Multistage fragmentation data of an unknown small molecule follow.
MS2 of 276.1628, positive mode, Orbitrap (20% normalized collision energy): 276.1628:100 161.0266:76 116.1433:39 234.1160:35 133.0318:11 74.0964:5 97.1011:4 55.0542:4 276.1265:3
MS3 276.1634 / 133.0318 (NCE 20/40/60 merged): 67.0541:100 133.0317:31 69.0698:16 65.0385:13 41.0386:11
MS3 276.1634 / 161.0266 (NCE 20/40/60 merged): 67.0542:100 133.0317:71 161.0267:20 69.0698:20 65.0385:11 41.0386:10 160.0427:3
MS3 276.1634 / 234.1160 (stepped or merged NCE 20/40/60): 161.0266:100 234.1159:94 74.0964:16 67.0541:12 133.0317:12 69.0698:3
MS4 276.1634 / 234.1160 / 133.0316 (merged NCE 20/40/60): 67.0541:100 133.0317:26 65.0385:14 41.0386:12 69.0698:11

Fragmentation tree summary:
C13H26NO3S+, minus C8H17NO gives C5H9O2S+
C13H26NO3S+, minus C7H17N gives C6H9O3S+
C13H26NO3S+, minus C3H6 gives C10H20NO3S+, minus C5H11NO gives C5H9O2S+
What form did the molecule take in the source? [M+H]+. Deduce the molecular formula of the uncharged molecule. C13H25NO3S. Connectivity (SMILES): CC(C)CN(C(=O)C1CCS(=O)(=O)CC1)C(C)C.
